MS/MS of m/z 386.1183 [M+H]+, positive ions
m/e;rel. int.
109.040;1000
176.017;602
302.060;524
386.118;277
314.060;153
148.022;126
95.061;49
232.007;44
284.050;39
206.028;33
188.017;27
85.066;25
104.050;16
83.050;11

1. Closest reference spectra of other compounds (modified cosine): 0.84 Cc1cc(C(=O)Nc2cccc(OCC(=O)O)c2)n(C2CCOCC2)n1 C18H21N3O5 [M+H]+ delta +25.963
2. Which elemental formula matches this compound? C19H19N3O4S
3. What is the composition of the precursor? C19H20N3O4S+
4. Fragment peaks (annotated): 314.060 C15H12N3O3S+, 302.060 C14H12N3O3S+, 176.017 C9H6NOS+, 148.022 C8H6NS+, 109.040 C5H5N2O+
5. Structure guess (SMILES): Cc1cc(C(=O)Nc2ccc3sc(C(=O)O)cc3c2)n(C2CCOCC2)n1
6. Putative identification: 5-[3-methyl-1-(oxan-4-yl)-1H-pyrazole-5-amido]-1-benzothiophene-2-carboxylic acid
7. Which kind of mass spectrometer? Bruker timsTOF Pro 2
8. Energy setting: 20/40/60 eV combined
9. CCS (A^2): 200.8
